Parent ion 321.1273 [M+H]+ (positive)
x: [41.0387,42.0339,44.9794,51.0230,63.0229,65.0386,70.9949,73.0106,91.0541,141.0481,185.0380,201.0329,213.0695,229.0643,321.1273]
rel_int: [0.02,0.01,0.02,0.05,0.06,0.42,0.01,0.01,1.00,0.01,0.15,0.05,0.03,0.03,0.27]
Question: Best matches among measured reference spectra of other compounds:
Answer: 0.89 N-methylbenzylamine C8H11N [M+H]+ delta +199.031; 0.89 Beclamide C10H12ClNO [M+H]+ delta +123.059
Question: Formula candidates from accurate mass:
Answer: C11H23F2O6P (0.0 ppm), C16H17F5O (+0.2 ppm), C16H20N2O3S (+1.7 ppm), C11H15F3N6O2 (-2.6 ppm), C19H16F4 (+3.8 ppm); 28 CHNOPSFCl formulas within 5 ppm
Question: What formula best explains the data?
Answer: C16H20N2O3S
Question: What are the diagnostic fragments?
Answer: 91.0541 = benzyl/tropylium
Question: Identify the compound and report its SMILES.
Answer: CCOC(=O)c1sc(NCCOCc2ccccc2)nc1C
Question: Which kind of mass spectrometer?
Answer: Orbitrap ID-X, MSn scans merged into one pseudo-MS2
Question: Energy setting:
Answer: merged NCE 20/30/40/60
